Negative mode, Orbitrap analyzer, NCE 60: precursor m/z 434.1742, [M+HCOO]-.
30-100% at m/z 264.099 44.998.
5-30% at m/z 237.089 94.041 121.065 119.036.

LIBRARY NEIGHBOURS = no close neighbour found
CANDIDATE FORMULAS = C21H20FN7 (-1.1 ppm), C20H27N3O3S (-3.4 ppm), C11H29FN7O3PS (-3.7 ppm), C12H29ClFN7O2S (-4.1 ppm); 45 CHNOPSFCl formulas within 5 ppm
FORMULA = C21H20FN7
NAME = ilginatinib
SMILES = CC(Nc1cc(-c2cnn(C)c2)cc(Nc2cnccn2)n1)c1ccc(F)cc1
